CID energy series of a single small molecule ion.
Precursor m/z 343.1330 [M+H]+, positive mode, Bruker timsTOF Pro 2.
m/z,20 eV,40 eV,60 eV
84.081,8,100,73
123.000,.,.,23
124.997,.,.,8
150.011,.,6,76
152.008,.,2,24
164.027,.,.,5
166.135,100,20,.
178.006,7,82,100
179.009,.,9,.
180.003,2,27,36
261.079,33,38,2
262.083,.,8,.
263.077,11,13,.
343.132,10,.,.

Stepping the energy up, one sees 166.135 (C9H16N3+) lose its lead to 178.006 (C9H5ClNO+).
Which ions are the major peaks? 261.079 C14H14ClN2O+; 178.006 C9H5ClNO+; 166.135 C9H16N3+; 150.011 C8H5ClN+; 84.081 C5H10N+
Formula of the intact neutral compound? C18H19ClN4O
Propose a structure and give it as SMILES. Cc1cnn(CC2CCCN2C(=O)c2c[nH]c3cc(Cl)ccc23)c1
